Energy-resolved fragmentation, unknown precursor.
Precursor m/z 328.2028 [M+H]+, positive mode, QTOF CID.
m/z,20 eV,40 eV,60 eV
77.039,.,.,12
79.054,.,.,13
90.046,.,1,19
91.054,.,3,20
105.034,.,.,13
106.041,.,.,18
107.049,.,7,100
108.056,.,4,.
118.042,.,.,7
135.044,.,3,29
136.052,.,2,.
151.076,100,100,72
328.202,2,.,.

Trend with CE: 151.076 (C9H11O2+) dominant early, 107.049 (C7H7O+) dominant late.
Formula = C19H25N3O2
Smiles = COc1ccc(CNC2CCN(c3ccccn3)CC2)cc1OC
